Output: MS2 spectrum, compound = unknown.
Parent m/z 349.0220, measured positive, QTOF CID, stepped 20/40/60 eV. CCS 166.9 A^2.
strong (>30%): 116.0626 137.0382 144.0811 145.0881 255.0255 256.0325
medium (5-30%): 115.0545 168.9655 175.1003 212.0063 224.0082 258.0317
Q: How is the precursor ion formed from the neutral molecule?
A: [M+H]+
Q: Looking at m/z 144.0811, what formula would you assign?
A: C10H10N+
Q: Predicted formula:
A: C12H17BrN2O3S
Q: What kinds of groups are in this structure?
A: sulfonamide; benzene ring; morpholine; aryl bromide
Q: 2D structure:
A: O=S(=O)(NC)N1CCOC(c2ccc(Br)cc2)C1C
Q: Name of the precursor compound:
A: 2-(4-bromophenyl)-N,3-dimethylmorpholine-4-sulfonamide
